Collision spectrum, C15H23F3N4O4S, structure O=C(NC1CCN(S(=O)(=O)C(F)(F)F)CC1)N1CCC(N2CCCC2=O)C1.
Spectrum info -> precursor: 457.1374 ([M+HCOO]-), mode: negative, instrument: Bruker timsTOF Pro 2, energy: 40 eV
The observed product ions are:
- >30%: 411.132 257.021 132.957
- 5-30%: 326.079 231.042 200.995 82.961
- <5%: 383.099 314.080 250.155 222.125 147.968 84.046
Ion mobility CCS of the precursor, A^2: 199.0
